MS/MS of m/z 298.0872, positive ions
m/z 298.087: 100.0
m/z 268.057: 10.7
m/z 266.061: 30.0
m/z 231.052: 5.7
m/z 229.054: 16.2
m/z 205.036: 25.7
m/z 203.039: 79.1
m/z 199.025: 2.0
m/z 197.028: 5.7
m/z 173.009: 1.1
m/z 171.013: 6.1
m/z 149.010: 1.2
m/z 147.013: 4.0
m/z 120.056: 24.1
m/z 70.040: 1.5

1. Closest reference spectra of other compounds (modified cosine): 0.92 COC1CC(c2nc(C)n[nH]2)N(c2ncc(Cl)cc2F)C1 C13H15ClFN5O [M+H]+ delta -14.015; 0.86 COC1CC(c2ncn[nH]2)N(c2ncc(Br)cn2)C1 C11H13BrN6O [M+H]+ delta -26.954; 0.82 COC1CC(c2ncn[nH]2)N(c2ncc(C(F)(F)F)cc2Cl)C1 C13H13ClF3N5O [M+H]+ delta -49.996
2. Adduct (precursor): [M+H]+
3. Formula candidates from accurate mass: C9H13F6NO3 (-0.1 ppm), C12H13ClFN5O (+2.2 ppm), C17H15NO2S (-8.2 ppm); 44 CHNOPSFCl formulas within 10 ppm
4. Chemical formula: C12H13ClFN5O
5. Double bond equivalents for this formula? 8
6. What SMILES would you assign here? COC1CC(c2ncn[nH]2)N(c2ncc(Cl)cc2F)C1
7. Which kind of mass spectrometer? Bruker timsTOF Pro 2
8. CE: 20 eV
9. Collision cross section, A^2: 160.3
